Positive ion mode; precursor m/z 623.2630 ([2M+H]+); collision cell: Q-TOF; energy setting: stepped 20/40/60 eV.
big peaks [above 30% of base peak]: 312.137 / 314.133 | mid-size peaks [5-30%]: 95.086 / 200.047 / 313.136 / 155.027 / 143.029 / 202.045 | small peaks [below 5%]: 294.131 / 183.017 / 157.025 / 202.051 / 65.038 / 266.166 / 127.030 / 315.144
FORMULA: C16H22ClNO3
SMILES: Cc1c(Cl)cccc1OCC(=O)NC1CCC(CO)CC1
